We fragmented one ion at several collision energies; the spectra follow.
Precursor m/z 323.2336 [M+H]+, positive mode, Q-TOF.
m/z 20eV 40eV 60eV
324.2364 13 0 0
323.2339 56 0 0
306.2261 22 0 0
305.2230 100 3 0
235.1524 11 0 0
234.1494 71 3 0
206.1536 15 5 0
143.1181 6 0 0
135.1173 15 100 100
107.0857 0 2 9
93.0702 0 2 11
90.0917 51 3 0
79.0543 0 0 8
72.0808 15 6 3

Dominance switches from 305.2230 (C18H29N2O2+) to 135.1173 (C10H15+) across the collision energy range.
Q: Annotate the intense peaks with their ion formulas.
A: 305.2230 C18H29N2O2+, 234.1494 C14H20NO2+, 206.1536 C13H20NO+, 135.1173 C10H15+, 93.0702 C7H9+, 90.0917 C4H12NO+, 72.0808 C4H10N+
Q: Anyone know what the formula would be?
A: C18H30N2O3
Q: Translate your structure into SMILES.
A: CC(NC(=O)C12CC3CC(CC(C3)C1)C2)C(=O)NC(C)(C)CO
